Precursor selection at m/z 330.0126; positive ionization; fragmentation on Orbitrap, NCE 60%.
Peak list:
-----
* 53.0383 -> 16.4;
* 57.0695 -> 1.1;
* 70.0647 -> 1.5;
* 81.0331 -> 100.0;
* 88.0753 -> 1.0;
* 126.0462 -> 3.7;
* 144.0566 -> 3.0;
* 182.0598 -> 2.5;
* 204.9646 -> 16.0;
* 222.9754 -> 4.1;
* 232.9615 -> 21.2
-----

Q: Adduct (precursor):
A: [M+H]+
Q: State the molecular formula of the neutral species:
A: C16H12BrNO2
Q: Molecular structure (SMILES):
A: O=C(NCc1ccco1)c1cccc2c(Br)cccc12
Q: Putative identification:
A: 5-bromo-N-(2-furylmethyl)-1-naphthamide
